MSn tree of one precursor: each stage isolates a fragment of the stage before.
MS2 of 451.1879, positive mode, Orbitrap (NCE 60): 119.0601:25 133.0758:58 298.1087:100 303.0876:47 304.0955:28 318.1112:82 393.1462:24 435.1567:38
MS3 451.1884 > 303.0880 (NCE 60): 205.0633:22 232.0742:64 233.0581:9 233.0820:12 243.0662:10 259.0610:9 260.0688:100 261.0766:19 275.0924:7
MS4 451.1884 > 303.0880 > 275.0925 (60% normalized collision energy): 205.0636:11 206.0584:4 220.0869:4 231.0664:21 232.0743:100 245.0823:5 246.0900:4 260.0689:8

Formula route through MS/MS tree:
C26H23N6O2+ -(C9H12N2)-> C17H11N4O2+ -(CO)-> C16H11N4O+
1. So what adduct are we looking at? [M+H]+
2. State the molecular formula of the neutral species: C26H22N6O2
3. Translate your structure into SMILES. COc1cc(OC)cc(-n2c(N)c(-c3nc4ccccc4n3C)c3nc4ccccc4nc32)c1
4. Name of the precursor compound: 1-(3,5-dimethoxyphenyl)-3-(1-methyl-1H-benzimidazol-2-yl)-1H-pyrrolo[2,3-b]quinoxalin-2-amine
